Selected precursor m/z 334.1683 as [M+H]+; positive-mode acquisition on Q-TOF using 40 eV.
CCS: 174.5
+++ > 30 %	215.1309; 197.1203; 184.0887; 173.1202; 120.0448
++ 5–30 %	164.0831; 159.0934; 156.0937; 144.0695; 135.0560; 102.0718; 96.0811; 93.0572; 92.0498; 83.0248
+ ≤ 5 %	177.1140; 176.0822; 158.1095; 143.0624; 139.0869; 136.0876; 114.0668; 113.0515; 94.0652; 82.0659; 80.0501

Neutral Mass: 333.1601
Precursor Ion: C16H21FN5O2+
Fragments: 215.1309 C9H16FN4O+; 173.1202 C7H14FN4+; 120.0448 C7H6NO+
Formula: C16H20FN5O2
Rdbe: 9
Groups: amide; aniline nitrogen; pyridine; pyrrolidine
Smiles: Cc1nnc(N2CC(F)CC2CN(C)C(=O)Cc2cccnc2)o1
